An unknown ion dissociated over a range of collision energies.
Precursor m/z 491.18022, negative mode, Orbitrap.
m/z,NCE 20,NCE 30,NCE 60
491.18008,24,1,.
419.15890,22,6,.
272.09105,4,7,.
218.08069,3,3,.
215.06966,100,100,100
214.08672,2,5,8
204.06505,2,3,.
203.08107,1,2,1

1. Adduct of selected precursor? [M-H]-
2. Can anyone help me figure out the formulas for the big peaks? 419.15890 C24H23N2O5-; 215.06966 C13H11O3-
3. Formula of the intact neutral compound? C27H28N2O7
4. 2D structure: Cc1cc(OCC(=O)NC(Cc2ccccc2)C(=O)NCCC(=O)O)c2c3c(c(=O)oc2c1)CCC3
5. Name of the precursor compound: EiM07-17368
